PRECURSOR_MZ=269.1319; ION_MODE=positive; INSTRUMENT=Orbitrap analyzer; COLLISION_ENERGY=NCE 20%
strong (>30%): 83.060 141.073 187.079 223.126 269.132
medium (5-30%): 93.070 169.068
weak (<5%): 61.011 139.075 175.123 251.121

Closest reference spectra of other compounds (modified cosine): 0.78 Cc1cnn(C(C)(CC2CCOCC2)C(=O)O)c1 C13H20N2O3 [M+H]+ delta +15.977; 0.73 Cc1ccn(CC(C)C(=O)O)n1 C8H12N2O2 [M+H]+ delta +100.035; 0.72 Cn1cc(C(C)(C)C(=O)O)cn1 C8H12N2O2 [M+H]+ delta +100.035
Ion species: [M+H]+
Calculate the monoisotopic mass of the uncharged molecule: 268.1245
Predicted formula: C13H20N2O2S
Can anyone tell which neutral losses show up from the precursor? CH2O2 (formic acid (or H2O + CO)) to 223.126
Candidate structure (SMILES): CSCC1CCC(C(=O)O)(n2cc(C)cn2)CC1
Assigned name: 1-(4-methyl-1H-pyrazol-1-yl)-4-[(methylsulfanyl)methyl]cyclohexane-1-carboxylic acid
